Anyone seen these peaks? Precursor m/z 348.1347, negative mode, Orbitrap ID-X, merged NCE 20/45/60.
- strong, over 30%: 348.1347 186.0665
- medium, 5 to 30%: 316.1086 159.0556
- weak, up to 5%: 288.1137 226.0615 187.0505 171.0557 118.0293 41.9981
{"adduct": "[M-H]-", "formula": "C20H19N3O3", "fragments": "316.1086 C19H14N3O2-; 226.0615 C12H8N3O2-; 186.0665 C10H8N3O-", "neutral_losses": "CH4O (methanol) to 316.1086", "diagnostic_ions": "41.9981 = cyanate", "smiles": "c1(-c2cccc(O)c2)ncc(NC(=O)CCc2ccccc2OC)cn1"}
